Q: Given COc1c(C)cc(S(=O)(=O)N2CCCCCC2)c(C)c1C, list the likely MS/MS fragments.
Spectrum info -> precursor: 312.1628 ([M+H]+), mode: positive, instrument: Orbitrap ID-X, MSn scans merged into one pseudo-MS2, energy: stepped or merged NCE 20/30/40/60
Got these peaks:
#M/Z	rel. int.	annotation
149.0959	1.00	C10H13O+
312.1607	0.92
213.0579	0.92	C10H13O3S+
91.0540	0.80
98.0962	0.63	C6H12N+
121.1010	0.46	C9H13+
105.0697	0.42	C8H9+
119.0853	0.29	C9H11+
79.0541	0.22	C6H7+
77.0385	0.22	C6H5+
165.0910	0.20
93.0697	0.19
167.1065	0.16
115.0541	0.15	C9H7+
